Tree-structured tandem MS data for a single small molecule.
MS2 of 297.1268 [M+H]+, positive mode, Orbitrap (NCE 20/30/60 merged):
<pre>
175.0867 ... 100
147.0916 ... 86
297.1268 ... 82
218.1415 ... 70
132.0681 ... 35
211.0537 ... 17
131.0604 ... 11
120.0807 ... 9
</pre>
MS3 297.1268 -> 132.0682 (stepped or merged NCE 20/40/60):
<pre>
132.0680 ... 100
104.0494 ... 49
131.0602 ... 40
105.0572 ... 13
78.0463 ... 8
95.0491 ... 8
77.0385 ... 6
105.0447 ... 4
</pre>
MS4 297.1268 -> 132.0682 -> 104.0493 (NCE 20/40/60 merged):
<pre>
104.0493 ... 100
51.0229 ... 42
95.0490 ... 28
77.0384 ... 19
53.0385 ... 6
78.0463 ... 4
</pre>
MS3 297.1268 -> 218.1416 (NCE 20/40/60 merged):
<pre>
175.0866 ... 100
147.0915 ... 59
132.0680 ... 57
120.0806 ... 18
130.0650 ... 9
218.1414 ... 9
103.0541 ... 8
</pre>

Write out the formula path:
C14H21N2O3S+ -(C6H13O3S)-> C8H8N2+ -(CH2N)-> C7H6N+
C14H21N2O3S+ -(CH3O2S)-> C13H18N2O+
What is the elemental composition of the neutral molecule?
C14H20N2O3S
Proposed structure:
Cc1cccc(C2=NC(C(C)C)CO2)c1NS(C)(=O)=O
